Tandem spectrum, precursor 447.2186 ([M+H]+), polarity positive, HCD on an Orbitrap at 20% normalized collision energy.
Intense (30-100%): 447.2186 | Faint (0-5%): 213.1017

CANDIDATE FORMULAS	C16H25F3N10O2 (-0.2 ppm), C26H27FN4O2 (-1.1 ppm), C19H39ClO7S (+1.8 ppm), C20H32ClFN4O4 (+3.8 ppm); 82 CHNOPSFCl formulas within 5 ppm
FORMULA	C26H27FN4O2
RDBE	15
NAME	1-[(4-FLUOROPHENYL)METHYL]-3-[4-(ISOQUINOLINE-1-CARBONYL)-1,4-DIAZEPAN-1-YL]PYRROLIDIN-2-ONE
SMILES	O=C(c1nccc2ccccc12)N1CCCN(C2CCN(Cc3ccc(F)cc3)C2=O)CC1
